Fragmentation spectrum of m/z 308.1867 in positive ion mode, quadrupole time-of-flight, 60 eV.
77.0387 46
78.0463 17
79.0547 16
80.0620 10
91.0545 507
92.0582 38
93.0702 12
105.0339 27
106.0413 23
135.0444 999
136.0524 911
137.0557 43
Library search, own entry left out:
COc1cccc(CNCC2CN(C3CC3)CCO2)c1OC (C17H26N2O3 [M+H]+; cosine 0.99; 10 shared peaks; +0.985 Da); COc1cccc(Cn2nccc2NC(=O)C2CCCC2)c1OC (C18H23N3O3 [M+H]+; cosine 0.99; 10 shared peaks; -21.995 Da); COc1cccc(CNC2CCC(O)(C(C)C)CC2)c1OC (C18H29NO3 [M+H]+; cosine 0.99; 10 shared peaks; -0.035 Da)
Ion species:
[M+H]+
Molecular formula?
C17H25NO4
Fragmentation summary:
136.0524 C8H8O2+, 135.0444 C8H7O2+, 91.0545 C7H7+, 77.0387 C6H5+
What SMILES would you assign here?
CCC1OCCCC1C(=O)NCc1cccc(OC)c1OC
